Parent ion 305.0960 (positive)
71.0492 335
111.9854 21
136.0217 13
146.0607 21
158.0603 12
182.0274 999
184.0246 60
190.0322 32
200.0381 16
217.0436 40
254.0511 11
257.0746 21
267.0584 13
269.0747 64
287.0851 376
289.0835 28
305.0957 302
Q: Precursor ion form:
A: [M+H]+
Q: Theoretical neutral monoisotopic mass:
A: 304.0882
Q: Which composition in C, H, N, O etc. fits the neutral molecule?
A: C15H16N2O3S
Q: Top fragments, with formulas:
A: 287.0851 C15H15N2O2S+, 269.0747 C15H13N2OS+, 217.0436 C11H9N2OS+, 182.0274 C8H8NO2S+, 71.0492 C4H7O+
Q: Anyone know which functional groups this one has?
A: amide; phenol; benzene ring; thiazole
Q: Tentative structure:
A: Cc1cccc(O)c1NC(=O)c1csc(C2CCCO2)n1
Q: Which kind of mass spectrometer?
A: Bruker timsTOF Pro 2
Q: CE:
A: stepped 20/40/60 eV
Q: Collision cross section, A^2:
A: 169.2
